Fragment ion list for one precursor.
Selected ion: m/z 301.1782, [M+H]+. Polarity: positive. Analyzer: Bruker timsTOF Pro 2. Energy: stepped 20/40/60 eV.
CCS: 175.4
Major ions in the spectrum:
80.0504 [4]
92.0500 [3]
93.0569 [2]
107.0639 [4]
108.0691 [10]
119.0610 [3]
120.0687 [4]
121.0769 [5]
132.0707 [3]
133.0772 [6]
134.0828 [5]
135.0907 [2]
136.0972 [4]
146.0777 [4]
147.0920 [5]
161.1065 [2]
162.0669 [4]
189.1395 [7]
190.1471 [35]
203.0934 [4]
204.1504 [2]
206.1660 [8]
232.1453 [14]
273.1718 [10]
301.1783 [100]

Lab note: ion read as [M+H]+, so M = 301.1782 - 1.0073 = 300.1709 Da.
Mass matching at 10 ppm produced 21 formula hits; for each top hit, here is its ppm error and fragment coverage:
C12H21FN6O2 -0.3 ppm, 80%
C7H22ClFN10 +2.6 ppm, 67%
C15H20N6O +3.5 ppm, 83%
Final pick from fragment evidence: C15H20N6O, at +3.5 ppm, RDBE 9.
Subformula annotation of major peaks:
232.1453 C13H18N3O+, loss of C2H3N3
206.1660 C12H20N3+, loss of C3HN3O
190.1471 C12H18N2+, loss of C3H3N4O
189.1395 C12H17N2+, loss of C3H4N4O
133.0772 C8H9N2+, loss of C7H12N4O
121.0769 C7H9N2+, loss of C8H12N4O
108.0691 C6H8N2+, loss of C9H13N4O
Bond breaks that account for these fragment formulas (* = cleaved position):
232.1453 *C(=O)NCc1ccnc(N2CCCCCC2)c1
206.1660 *NCc1ccnc(N2CCCCCC2)c1
190.1471 *Cc1ccnc(N2CCCCCC2)c1
189.1395 *Cc1ccnc(N2CCCCCC2)c1
So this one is N-{[2-(azepan-1-yl)pyridin-4-yl]methyl}-1H-1,2,3-triazole-4-carboxamide, C15H20N6O, with SMILES O=C(NCc1ccnc(N2CCCCCC2)c1)c1c[nH]nn1.
